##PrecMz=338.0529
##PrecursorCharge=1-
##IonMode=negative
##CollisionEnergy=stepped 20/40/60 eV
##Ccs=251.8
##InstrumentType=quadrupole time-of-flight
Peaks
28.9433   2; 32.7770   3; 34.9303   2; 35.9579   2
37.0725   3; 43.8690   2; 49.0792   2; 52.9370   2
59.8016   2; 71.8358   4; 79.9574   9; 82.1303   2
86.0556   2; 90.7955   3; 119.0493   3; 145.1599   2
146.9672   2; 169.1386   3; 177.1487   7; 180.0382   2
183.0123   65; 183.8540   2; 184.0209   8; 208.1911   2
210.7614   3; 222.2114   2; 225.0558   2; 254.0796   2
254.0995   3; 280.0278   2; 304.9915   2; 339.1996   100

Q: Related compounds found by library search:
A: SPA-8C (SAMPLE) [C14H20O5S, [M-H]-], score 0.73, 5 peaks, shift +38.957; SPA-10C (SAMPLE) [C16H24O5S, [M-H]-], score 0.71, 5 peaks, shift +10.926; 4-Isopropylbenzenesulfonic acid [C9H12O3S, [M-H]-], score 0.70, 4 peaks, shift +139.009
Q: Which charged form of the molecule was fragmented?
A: [M-H]-
Q: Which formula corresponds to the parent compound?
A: C15H17NO4S2
Q: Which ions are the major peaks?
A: 79.9574 O3S-
Q: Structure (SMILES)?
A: Cc1ccccc1C(C)N(C)S(=O)(=O)c1csc(C(=O)O)c1
